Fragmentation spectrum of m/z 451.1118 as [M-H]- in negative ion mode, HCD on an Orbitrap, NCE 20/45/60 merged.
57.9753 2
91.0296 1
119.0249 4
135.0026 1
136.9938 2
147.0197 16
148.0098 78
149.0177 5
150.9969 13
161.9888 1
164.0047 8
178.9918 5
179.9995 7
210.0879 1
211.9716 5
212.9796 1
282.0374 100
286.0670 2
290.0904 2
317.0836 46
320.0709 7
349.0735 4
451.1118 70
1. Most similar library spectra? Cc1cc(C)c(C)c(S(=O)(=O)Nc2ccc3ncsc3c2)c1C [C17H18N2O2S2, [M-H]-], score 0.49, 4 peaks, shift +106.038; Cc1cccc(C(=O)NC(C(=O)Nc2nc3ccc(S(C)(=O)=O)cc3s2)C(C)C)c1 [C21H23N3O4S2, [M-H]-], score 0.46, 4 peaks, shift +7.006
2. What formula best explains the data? C19H24N4O5S2
3. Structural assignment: COCCN1CC(C(=O)Nc2nc3ccc(S(=O)(=O)N4CCCC4)cc3s2)CC1=O
